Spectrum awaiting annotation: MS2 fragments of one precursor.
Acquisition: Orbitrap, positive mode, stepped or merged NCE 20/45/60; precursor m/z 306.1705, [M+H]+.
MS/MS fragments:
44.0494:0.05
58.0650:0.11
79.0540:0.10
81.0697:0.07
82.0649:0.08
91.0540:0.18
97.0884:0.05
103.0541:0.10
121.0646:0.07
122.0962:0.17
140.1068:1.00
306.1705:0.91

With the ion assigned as [M+H]+, the free molecule has mass 306.1705 - 1.0073 = 305.1632.
How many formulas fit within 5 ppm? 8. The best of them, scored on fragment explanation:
C10H23N7O2S -0.6 ppm, 95%
C17H23NO4 +1.7 ppm, 100%
C14H24FNO5 -2.1 ppm, 82%
C15H25F2NOS +2.4 ppm, 95%
C12H24ClN5O2 +4.5 ppm, 82%
Given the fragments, C17H23NO4 is the most plausible formula (+1.7 ppm; RDBE 7).
Working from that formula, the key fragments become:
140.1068 C8H14NO+, loss of C9H10O3
122.0962 C8H12N+, loss of C9H12O4
103.0541 C8H7+, loss of C9H17NO4
91.0540 C7H7+, loss of C10H17NO4; benzyl/tropylium
82.0649 C5H8N+, loss of C12H16O4
79.0540 C6H7+, loss of C11H17NO4
58.0650 C3H8N+, loss of C14H16O4
Suggested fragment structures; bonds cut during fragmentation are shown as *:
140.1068 *C1CC2CC(O)C(C1)N2C
122.0962 *C1CC2CC(*)C(C1)N2C
103.0541 *CC(*)c1ccccc1
91.0540 *C(*)c1ccccc1
Predicted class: Alkaloids and derivatives > Tropane alkaloids
Annotated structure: anisodamine (C17H23NO4), CN1C2CC(OC(=O)C(CO)c3ccccc3)CC1C(O)C2
